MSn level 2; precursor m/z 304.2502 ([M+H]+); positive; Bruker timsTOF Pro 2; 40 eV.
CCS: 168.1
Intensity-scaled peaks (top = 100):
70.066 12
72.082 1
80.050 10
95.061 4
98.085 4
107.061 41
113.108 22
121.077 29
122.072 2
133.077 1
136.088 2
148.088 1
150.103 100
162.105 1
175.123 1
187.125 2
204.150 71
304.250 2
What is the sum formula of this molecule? C17H29N5. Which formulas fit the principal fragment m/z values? 204.150 C12H18N3+; 150.103 C8H12N3+; 121.077 C7H9N2+; 113.108 C6H13N2+; 107.061 C6H7N2+. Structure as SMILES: CN1CCN(CC2CCCN(Cc3ccnc(N)c3)C2)CC1.
